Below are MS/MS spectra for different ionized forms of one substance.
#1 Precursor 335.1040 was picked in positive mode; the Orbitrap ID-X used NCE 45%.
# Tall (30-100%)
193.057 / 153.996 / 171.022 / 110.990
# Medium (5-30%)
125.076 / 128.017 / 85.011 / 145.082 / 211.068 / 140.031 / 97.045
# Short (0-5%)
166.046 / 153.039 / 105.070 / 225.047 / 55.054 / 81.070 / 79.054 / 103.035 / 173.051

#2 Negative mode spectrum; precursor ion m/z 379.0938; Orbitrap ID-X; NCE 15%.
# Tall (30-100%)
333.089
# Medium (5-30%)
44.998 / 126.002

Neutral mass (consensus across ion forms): 334.0967 from 335.1040 as [M+H]+, 334.0956 from 379.0938 as [M+HCOO]-
Neutral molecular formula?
C14H17F3N2O2S
Product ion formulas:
from the [M+HCOO]- precursor, 333.089 C14H16F3N2O2S-, 126.002 C5H4NOS-
Q: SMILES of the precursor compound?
NC(=O)c1ccc(C(=O)NCC2CCC(C(F)(F)F)CC2)s1
